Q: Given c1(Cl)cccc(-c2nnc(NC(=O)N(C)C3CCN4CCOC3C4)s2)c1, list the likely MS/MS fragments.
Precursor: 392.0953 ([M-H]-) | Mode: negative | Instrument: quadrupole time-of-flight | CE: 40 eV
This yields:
[82.066, 9] C5H8N-, [127.088, 49] C6H11N2O-, [150.067, 2] C7H8N3O-, [193.108, 10], [195.089, 21], [208.981, 6], [209.990, 62] C8H5ClN3S-, [223.121, 100], [319.043, 24] C14H12ClN4OS-, [362.082, 6] C16H17ClN5OS-, [392.096, 59] C17H19ClN5O2S-
